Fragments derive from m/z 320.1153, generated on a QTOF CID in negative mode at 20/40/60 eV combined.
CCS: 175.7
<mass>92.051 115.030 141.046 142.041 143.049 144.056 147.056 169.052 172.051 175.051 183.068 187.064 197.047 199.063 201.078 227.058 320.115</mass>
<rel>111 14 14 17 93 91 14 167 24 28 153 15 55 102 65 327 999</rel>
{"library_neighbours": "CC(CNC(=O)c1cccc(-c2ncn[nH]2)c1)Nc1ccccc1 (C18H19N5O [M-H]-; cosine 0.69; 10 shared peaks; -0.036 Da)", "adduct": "[M-H]-", "neutral_mass": "321.1226", "candidate_formulas": "C17H15N5O2 (0.0 ppm), C9H17ClFN9O (-0.9 ppm), C14H19ClF3N3 (+1.9 ppm), C14H24FNO2S2 (-2.1 ppm), C14H16FN5O3 (-3.6 ppm); 44 CHNOPSFCl formulas within 10 ppm", "formula": "C17H15N5O2", "fragments": "227.058 C11H7N4O2-, 201.078 C10H9N4O-, 199.063 C10H7N4O-, 183.068 C10H7N4-, 169.052 C9H5N4-, 144.056 C8H6N3-, 92.051 C6H6N-", "smiles": "c1(C(=O)NCC(=O)Nc2ccccc2)cccc(-c2ncn[nH]2)c1", "name": "N-phenyl-2-{[3-(1H-1,2,4-triazol-5-yl)phenyl]formamido}acetamide"}
